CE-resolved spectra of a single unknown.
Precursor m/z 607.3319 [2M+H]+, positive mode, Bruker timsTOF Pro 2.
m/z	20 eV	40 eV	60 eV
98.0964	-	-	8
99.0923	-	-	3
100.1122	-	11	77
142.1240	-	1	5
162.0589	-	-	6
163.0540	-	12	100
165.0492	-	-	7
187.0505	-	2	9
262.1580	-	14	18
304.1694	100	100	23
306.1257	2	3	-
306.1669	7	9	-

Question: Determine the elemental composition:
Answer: C13H25N3O3S
Question: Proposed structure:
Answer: CC(=O)N1CCCN(S(=O)(=O)N2CCCC(C)C2)CC1
